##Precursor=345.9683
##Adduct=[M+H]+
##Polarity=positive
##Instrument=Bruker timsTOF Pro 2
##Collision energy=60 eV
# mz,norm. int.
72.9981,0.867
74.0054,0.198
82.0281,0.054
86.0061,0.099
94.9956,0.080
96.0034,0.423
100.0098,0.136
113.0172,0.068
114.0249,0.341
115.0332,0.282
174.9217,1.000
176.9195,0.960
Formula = C11H12BrN3OS2
Smiles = CNc1ncc(C(=O)N(C)Cc2cc(Br)cs2)s1
